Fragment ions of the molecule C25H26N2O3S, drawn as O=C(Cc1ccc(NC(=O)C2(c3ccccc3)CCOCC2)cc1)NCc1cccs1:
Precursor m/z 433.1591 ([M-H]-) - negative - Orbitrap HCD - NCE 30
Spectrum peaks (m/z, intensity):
**Dominant (> 30 %)** 132.044 / 271.053
**Intermediate (5–30 %)** 159.080 / 433.157
**Minor (≤ 5 %)** 115.054 / 145.065 / 161.096
